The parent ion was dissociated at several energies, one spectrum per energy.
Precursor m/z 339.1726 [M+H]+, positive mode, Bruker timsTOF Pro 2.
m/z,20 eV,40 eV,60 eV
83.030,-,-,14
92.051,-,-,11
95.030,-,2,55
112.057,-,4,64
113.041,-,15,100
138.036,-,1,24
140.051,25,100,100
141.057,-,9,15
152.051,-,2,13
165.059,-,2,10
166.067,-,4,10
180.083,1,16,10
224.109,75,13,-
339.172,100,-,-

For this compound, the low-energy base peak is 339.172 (C17H24FN2O4+) and the high-energy base peak is 113.041 (C6H6FO+).
1. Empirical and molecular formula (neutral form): C17H23FN2O4
2. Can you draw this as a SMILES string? O=C(CNc1cc(F)ccc1OCC1CCCO1)N1CCOCC1
